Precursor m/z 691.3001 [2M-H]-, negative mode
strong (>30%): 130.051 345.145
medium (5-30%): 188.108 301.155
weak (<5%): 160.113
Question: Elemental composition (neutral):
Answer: C18H22N2O5
Question: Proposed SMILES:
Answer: Cc1ccc(N2CCC(C(=O)N3CCOCC3C(=O)O)C2=O)cc1C
Question: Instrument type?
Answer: Bruker timsTOF Pro 2
Question: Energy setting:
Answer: 20/40/60 eV combined
Question: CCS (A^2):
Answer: 256.5
